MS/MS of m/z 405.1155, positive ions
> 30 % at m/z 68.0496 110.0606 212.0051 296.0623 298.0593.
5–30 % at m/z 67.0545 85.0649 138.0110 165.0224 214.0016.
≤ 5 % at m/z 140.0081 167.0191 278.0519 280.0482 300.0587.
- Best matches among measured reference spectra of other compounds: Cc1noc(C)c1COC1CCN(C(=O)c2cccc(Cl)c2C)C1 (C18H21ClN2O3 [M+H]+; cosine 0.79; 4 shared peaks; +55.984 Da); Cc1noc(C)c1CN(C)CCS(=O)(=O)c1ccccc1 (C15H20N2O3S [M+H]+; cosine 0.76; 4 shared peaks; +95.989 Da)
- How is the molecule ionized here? [M+H]+
- Neutral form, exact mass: 404.1074
- Top-ranked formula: C19H21ClN4O2S
- MS2 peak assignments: 296.0623 C13H15ClN3OS+, 212.0051 C8H7ClN3S+, 110.0606 C6H8NO+, 85.0649 C5H9O+, 68.0496 C4H6N+
- Report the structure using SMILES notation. Cc1noc(C)c1CSc1nnc(-c2ccc(Cl)cc2)n1CC1CCCO1
- MS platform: Bruker timsTOF Pro 2
- Which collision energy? 40 eV
- Collision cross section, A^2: 195.6
